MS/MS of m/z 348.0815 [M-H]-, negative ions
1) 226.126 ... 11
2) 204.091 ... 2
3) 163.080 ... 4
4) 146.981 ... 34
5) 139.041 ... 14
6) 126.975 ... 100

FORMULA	C15H18ClF2NO4
FRAGMENTS	146.981 C6H2ClF2-; 139.041 C7H7O3-; 126.975 C6HClF-
GROUPS	amide; alcohol; benzene ring; aryl fluoride; aryl chloride
SMILES	O=C(NCC1(OCCO)CCOCC1)c1cc(F)c(Cl)cc1F
INSTRUMENT	Bruker timsTOF Pro 2
COLLISION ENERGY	40 eV
CCS	197.7
